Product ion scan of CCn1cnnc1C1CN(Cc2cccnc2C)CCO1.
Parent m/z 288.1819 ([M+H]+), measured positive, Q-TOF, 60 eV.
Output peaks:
peak 65.0379 I=24 | peak 70.0400 I=86 "C2H4N3+" | peak 72.0446 I=24 "C3H6NO+" | peak 77.0387 I=405 "C6H5+" | peak 78.0338 I=143 "C5H4N+" | peak 79.0541 I=308 | peak 80.0490 I=22 "C5H6N+" | peak 84.0554 I=58 "C3H6N3+" | peak 86.0606 I=44 "C4H8NO+" | peak 93.0575 I=87 "C6H7N+" | peak 96.0558 I=45 "C4H6N3+" | peak 98.0716 I=78 "C4H8N3+" | peak 106.0655 I=999 "C7H8N+" | peak 108.0806 I=44 "C7H10N+" | peak 110.0714 I=65 "C5H8N3+" | peak 124.0881 I=26 "C6H10N3+"
CCS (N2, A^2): 160.8
